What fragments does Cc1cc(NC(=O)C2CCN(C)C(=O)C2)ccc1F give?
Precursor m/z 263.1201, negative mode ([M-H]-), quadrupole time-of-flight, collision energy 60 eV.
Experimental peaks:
124.057		100
176.052		17
104.051		9
103.043		7
CCS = 165.7
